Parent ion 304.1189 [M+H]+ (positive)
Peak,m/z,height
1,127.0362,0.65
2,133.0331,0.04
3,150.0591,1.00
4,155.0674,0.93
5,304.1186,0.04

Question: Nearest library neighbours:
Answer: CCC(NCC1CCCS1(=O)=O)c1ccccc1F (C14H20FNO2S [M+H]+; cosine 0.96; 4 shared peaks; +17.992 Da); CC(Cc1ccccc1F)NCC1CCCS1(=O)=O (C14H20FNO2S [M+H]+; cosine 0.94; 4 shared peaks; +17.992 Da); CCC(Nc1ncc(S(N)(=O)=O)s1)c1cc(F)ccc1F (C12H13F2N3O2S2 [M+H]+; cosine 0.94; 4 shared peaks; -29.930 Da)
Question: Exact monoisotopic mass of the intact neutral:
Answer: 303.1105
Question: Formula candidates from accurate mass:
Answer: C12H13F4N5 (+3.0 ppm), C14H19F2NO2S (+3.9 ppm), C13H21NO5S (-8.0 ppm), C8H20Cl2FN7 (-8.3 ppm); 35 CHNOPSFCl formulas within 10 ppm
Question: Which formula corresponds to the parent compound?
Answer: C14H19F2NO2S
Question: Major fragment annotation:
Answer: 155.0674 C9H9F2+; 150.0591 C5H12NO2S+; 127.0362 C7H5F2+
Question: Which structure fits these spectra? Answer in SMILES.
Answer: CCC(NCC1CCCS1(=O)=O)c1ccc(F)cc1F
Question: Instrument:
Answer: Bruker timsTOF Pro 2
Question: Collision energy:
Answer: 20 eV
Question: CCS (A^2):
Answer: 165.9
